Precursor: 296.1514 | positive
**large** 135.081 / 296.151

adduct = [M+H]+
formula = C16H17N5O
precursor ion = C16H18N5O+
smiles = COc1ccc(CNc2ncnc3nc(N)ccc23)cc1C
name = N4-[(4-methoxy-3-methylphenyl)methyl]pyrido[2,3-d]pyrimidine-4,7-diamine
instrument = Bruker timsTOF Pro 2
collision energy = 20 eV
ccs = 174.7
